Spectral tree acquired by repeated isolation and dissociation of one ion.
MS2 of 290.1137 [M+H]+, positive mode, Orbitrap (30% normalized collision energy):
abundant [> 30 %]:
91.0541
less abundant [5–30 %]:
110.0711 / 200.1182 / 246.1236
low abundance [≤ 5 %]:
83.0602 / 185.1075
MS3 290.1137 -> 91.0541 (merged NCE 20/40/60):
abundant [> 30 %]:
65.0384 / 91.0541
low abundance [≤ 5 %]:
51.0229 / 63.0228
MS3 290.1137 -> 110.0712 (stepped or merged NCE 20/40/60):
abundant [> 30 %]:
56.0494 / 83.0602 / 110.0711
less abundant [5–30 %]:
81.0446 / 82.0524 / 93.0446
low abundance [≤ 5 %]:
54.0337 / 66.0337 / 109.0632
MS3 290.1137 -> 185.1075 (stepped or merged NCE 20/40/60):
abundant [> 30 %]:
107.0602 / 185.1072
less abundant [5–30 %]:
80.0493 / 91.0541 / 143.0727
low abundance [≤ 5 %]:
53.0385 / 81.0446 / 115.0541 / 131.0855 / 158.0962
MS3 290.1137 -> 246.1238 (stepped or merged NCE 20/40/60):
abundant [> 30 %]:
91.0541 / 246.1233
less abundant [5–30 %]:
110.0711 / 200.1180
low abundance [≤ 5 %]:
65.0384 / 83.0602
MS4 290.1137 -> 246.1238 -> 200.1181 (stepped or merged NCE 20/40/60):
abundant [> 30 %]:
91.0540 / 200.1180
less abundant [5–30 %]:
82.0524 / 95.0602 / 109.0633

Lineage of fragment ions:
C14H16N3O4+ -(C7H9N3O4)-> C7H7+
C14H16N3O4+ -(C9H8O4)-> C5H8N3+
C14H16N3O4+ -(CO2)-> C13H16N3O2+ -(CH2O2)-> C12H14N3+
{"formula": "C14H15N3O4", "class": "Carboxylic acids and derivatives / Amino acids, peptides, and analogues", "smiles": "O=C(NC(Cc1cnc[nH]1)C(=O)O)OCc1ccccc1", "name": "Z-His-OH"}
